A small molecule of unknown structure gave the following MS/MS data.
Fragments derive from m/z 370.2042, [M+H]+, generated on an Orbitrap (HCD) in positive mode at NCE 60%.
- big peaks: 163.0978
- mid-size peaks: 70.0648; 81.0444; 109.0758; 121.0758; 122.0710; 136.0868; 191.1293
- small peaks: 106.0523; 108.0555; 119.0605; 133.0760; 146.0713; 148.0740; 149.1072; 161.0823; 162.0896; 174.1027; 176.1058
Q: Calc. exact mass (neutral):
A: 369.1965
Q: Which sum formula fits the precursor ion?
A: C20H25FN5O+
Q: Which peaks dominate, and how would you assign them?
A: 191.1293 C10H15N4+, 163.0978 C8H11N4+, 70.0648 C4H8N+
Q: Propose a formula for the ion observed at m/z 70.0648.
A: C4H8N+
Q: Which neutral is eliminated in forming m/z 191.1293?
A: C10H10FNO
Q: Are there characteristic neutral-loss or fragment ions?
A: 70.0648 = pyrrolinium (proline/pyrrolidine immonium)
Q: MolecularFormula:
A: C20H24FN5O
Q: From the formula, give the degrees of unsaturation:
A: 11
Q: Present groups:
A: amide, primary amine, aniline nitrogen, benzene ring, pyrrolidine, pyrimidine, aryl fluoride
Q: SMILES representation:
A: Cc1nc(C(=O)N2CCCc3cc(F)ccc32)nc(N2CCC(N)C2)c1C
